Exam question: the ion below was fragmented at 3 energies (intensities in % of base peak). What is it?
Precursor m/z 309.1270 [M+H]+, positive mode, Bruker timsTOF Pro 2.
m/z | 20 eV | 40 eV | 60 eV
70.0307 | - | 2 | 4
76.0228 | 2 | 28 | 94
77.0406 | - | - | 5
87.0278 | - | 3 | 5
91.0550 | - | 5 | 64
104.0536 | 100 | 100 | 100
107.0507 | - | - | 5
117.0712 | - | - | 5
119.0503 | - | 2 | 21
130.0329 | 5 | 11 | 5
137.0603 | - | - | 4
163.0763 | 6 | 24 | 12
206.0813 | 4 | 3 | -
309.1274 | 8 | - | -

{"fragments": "163.0763 C10H11O2+, 130.0329 C5H8NOS+, 119.0503 C8H7O+, 104.0536 C4H10NS+, 91.0550 C7H7+, 76.0228 C2H6NS+", "formula": "C15H20N2O3S", "smiles": "O=C(NCCc1ccc2c(c1)OCCO2)N1CCSCC1"}
